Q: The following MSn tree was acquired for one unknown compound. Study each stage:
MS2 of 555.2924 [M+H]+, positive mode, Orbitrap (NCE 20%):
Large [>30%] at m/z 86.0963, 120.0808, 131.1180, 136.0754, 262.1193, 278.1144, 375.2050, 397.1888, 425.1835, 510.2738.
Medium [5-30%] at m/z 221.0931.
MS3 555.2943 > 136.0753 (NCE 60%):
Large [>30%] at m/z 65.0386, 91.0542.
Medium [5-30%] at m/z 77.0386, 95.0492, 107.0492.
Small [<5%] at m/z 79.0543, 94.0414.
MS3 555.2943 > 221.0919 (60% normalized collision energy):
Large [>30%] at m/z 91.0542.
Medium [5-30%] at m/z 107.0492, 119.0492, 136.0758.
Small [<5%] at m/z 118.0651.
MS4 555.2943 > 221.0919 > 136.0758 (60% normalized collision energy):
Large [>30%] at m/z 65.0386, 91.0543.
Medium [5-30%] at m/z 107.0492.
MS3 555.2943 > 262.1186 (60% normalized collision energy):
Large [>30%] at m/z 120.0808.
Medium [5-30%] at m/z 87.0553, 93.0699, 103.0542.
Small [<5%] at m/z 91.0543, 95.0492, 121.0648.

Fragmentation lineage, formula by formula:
C28H39N6O6+ -(C20H29N5O5)-> C8H10NO+
C28H39N6O6+ -(C17H26N4O3)-> C11H13N2O3+ -(C3H3NO2)-> C8H10NO+
C28H39N6O6+ -(C15H23N3O3)-> C13H16N3O3+
- Neutral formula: C28H38N6O6
- Compound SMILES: NC(Cc1ccc(O)cc1)C(=O)NCC(=O)NCC(=O)NC(Cc1ccccc1)C(=O)NC(CC(C)C)C(N)=O
- Name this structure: Leu-Enkephalin amide
